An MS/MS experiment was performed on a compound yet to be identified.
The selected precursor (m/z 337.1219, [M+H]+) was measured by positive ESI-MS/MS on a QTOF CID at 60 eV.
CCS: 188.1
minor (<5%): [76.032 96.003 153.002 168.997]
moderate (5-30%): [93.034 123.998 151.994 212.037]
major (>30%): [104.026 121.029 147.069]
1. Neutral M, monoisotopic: 336.1144
2. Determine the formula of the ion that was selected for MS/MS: C16H21N2O4S+
3. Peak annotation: 151.994 C7H4O2S+, 147.069 C9H9NO+, 123.998 C6H4OS+, 104.026 C7H4O+, 96.003 C5H4S+
4. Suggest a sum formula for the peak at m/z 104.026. C7H4O+
5. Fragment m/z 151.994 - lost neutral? C9H17N2O2
6. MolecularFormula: C16H20N2O4S
7. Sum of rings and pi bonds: 8
8. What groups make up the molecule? amide; lactam; sulfone; benzene ring; piperazine
9. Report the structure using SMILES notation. O=C1CN(C(=O)c2ccc(S(=O)(=O)C3CCCC3)cc2)CCN1
